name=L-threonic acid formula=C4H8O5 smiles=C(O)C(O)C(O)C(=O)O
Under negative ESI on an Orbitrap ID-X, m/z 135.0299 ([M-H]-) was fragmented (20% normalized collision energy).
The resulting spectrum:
44.9977[0.02][CHO2-] 59.0133[0.15][C2H3O2-] 71.0133[0.05][C3H3O2-] 72.9925[0.06][C2HO3-] 75.0081[1.00][C2H3O3-] 89.0238[0.13][C3H5O3-] 117.0187[0.04][C4H5O4-] 135.0292[0.96]
